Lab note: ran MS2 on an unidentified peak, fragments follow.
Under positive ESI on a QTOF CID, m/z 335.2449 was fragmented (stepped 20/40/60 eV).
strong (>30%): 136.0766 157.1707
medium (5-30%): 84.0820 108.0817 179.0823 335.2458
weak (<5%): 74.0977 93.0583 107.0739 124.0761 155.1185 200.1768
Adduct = [M+H]+
Formula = C18H30N4O2
Smiles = CCN(CC)C1CCN(C(=O)NCc2c(C)cc(C)[nH]c2=O)CC1
